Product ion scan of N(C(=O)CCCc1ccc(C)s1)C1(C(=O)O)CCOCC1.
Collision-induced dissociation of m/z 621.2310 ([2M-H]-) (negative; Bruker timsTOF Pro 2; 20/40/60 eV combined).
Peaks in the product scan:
[142.087,3.3], [144.067,18.3], [266.123,3.9], [310.113,100.0]
Ion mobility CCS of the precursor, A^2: 245.9
